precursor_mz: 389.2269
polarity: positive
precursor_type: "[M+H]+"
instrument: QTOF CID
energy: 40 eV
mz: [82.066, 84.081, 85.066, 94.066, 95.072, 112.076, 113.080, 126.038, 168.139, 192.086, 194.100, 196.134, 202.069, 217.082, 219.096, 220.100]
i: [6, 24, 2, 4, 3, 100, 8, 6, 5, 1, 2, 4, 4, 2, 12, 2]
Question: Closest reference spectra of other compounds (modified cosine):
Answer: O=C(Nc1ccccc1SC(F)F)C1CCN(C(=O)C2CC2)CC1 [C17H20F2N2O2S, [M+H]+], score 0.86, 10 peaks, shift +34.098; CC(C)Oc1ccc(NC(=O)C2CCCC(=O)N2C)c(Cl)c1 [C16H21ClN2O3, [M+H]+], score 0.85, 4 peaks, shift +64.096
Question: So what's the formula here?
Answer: C22H32N2O2S
Question: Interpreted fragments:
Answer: 219.096 C12H15N2S+, 126.038 C6H8NS+, 112.076 C6H10NO+, 84.081 C5H10N+, 82.066 C5H8N+
Question: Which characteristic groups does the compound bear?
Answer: amide; thioether; benzene ring; piperidine
Question: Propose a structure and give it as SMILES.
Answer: c1cccc(NC(=O)C2CCN(C(=O)C(C)(C)C)CC2)c1SC1CCCC1
Question: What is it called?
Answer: N-[2-(cyclopentylsulfanyl)phenyl]-1-(2,2-dimethylpropanoyl)piperidine-4-carboxamide
